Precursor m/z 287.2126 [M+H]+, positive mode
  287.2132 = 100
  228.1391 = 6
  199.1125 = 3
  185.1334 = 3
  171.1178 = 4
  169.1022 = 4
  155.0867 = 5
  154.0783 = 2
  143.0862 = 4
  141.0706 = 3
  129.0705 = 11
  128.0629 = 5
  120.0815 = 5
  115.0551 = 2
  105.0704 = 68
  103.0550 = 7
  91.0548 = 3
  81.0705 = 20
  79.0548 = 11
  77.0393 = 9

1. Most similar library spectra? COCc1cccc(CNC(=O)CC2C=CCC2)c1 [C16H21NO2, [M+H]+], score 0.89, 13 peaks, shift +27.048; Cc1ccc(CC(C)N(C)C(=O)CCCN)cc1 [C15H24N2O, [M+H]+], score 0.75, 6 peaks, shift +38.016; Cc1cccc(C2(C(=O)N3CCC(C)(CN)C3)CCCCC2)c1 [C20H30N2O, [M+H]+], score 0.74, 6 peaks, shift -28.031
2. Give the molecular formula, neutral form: C18H26N2O
3. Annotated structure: CCN(C)Cc1cccc(CNC(=O)CC2C=CCC2)c1
4. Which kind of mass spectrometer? Bruker timsTOF Pro 2
5. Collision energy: stepped 20/40/60 eV
6. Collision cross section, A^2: 168.4
